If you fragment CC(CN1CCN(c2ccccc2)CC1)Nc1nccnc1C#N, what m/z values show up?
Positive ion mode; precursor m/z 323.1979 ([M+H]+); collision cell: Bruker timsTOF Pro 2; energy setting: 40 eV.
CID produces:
98.0965 18
104.0497 12
120.0560 6
120.0810 10
132.0810 20
134.0715 14
144.0553 5
160.0995 12
161.0826 100
163.1232 4
203.1542 5
Collision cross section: 182.4
